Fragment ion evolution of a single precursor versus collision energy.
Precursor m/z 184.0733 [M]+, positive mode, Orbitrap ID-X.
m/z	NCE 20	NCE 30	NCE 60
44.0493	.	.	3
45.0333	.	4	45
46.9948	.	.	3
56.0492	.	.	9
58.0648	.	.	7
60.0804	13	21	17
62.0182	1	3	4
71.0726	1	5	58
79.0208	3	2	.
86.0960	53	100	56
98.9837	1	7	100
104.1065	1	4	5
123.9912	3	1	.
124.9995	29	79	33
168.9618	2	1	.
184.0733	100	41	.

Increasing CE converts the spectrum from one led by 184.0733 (C5H15NO4P+) to one led by 98.9837 (H4O4P+).
FRAGMENTS	124.9995 C2H6O4P+; 98.9837 H4O4P+; 86.0960 C5H12N+; 71.0726 C4H9N+; 60.0804 C3H10N+; 45.0333 C2H5O+
FORMULA	C5H15NO4P+
SMILES	C[N+](C)(C)CCOP(=O)(O)O
NAME	phosphocholine
MAIN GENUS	Homo
